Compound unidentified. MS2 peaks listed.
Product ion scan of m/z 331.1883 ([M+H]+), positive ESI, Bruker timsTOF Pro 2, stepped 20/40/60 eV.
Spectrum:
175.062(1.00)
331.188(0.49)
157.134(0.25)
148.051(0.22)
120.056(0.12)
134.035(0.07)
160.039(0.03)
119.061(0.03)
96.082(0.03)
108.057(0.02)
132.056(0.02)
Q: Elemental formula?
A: C16H22N6O2
Q: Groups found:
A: amide, tertiary amine, piperidine, morpholine, pyrazole
Q: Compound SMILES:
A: CN1CCC2OCCN(C(=O)c3c[nH]nc3-c3cnn(C)c3)C2C1
Q: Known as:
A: 1'-methyl-4-{6-methyl-octahydro-2H-pyrido[4,3-b][1,4]oxazine-4-carbonyl}-1H,1'H-3,4'-bipyrazole
